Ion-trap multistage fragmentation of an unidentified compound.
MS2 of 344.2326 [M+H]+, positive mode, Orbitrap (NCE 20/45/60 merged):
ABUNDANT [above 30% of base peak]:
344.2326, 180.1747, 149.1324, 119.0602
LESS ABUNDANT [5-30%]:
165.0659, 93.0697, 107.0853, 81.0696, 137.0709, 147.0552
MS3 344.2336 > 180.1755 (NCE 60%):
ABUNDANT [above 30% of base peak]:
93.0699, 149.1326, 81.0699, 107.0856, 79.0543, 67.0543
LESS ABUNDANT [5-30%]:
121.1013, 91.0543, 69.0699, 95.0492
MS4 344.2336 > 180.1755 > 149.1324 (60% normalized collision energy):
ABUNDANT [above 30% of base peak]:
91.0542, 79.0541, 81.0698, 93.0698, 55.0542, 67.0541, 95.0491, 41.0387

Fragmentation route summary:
C20H30N3O2+ -(C8H8N2O2)-> C12H22N+ -(CH5N)-> C11H17+
Question: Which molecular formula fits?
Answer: C20H29N3O2
Question: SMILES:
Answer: CN(CC12CC3CC(CC(C3)C1)C2)C(=O)c1cn[nH]c1C1CCOC1
